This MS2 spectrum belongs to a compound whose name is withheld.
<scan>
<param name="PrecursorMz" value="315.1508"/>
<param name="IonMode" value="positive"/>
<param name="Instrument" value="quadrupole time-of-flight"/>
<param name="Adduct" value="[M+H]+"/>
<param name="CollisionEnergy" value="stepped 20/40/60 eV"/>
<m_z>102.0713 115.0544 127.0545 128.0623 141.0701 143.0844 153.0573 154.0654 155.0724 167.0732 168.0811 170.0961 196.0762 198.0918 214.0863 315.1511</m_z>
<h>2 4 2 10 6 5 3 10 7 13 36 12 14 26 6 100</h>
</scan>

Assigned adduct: [M+H]+. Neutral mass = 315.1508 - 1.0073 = 314.1435 Da.
Within 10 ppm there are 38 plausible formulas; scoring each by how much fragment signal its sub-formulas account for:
C11H19FN8S -0.7 ppm, 94%
C18H19FN2O2 +1.5 ppm, 100%
C21H18N2O +5.1 ppm, 95%
C18H22N2OS -5.6 ppm, 95%
Peak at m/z 102.0713: consistent with C5H9FN+ from C18H19FN2O2, impossible for C21H18N2O.
best_formula=C18H19FN2O2 ppm_error=+1.5 rdbe=10
Candidate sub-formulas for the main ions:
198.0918 C13H12NO+, loss of C5H8FNO
196.0762 C13H10NO+, loss of C5H10FNO
170.0961 C12H12N+, loss of C6H8FNO2
168.0811 C12H10N+, loss of C6H10FNO2
167.0732 C12H9N+, loss of C6H11FNO2
Pieces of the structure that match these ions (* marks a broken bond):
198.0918 *C(=O)c1cncc(-c2cccc(C)c2)c1
196.0762 *C(=O)c1cncc(-c2cccc(C)c2)c1
170.0961 *c1cncc(-c2cccc(C)c2)c1
168.0811 *c1cncc(-c2cccc(C)c2)c1
Solution: [(2S,4S)-4-fluoro-1-[5-(3-methylphenyl)pyridine-3-carbonyl]pyrrolidin-2-yl]methanol (C18H19FN2O2), SMILES FC1CC(CO)N(C(=O)c2cncc(-c3cccc(C)c3)c2)C1.
